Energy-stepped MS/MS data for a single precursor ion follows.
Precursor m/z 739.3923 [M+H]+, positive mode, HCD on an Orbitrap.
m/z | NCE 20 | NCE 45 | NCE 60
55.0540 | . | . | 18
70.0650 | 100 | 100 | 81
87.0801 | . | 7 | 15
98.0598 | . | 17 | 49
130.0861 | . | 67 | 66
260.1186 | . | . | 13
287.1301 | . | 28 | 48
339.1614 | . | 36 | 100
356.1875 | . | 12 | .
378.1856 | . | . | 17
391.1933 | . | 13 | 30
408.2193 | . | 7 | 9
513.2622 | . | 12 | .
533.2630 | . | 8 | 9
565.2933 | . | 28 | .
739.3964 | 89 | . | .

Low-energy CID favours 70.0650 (C4H8N+), whereas high-energy CID favours 339.1614 (C22H19N4+).
{"fragments": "565.2933 C33H37N6O3+; 513.2622 C29H33N6O3+; 391.1933 C26H23N4+; 356.1875 C22H22N5+; 339.1614 C22H19N4+; 287.1301 C18H15N4+; 130.0861 C6H12NO2+; 98.0598 C5H8NO+", "formula": "C40H50N8O6", "class": "Amino acids, peptides, and analogues", "name": "Daclatasvir", "smiles": "COC(=O)NC(C(=O)N1CCCC1c1ncc(-c2ccc(-c3ccc(-c4cnc(C5CCCN5C(=O)C(NC(=O)OC)C(C)C)[nH]4)cc3)cc2)[nH]1)C(C)C"}
